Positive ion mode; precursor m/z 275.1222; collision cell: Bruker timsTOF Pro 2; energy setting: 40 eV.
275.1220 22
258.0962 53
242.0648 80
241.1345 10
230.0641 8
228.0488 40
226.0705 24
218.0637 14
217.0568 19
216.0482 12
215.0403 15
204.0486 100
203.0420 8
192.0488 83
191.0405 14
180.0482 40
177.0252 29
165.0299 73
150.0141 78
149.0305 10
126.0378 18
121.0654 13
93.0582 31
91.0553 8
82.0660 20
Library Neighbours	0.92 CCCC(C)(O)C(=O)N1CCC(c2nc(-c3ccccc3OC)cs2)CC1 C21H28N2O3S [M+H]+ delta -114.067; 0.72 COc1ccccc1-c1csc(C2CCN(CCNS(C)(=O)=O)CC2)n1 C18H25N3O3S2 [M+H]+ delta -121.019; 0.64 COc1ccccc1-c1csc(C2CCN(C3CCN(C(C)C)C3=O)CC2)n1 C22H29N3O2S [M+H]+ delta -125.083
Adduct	[M+H]+
Candidate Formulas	C14H23ClOS (-3.2 ppm), C15H18N2OS (+3.4 ppm), C7H15ClN10 (-7.5 ppm), C9H21Cl2FN4 (+8.0 ppm); 27 CHNOPSFCl formulas within 10 ppm
Formula	C15H18N2OS
Fragments	242.0648 C14H12NOS+; 204.0486 C11H10NOS+; 192.0488 C10H10NOS+
Rdbe	8
Smiles	COc1ccccc1-c1csc(C2CCNCC2)n1
